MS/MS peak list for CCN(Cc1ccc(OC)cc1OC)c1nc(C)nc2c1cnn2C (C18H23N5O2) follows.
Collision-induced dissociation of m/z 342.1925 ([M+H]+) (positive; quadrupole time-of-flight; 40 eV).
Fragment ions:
(204.125 3),(151.076 100),(121.065 67),(91.054 10),(77.039 4)
Ion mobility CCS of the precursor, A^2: 179.1
